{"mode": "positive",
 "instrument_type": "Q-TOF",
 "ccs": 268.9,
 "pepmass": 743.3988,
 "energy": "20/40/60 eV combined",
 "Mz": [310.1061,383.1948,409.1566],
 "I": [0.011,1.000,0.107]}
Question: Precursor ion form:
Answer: [2M+Na]+
Question: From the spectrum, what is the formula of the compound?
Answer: C20H28N2O4
Question: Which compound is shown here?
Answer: methyl 3-{1-[(tert-butylcarbamoyl)methyl]cyclopentaneamido}benzoate
Question: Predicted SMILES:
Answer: CC(C)(C)NC(=O)CC1(C(=O)Nc2cccc(C(=O)OC)c2)CCCC1
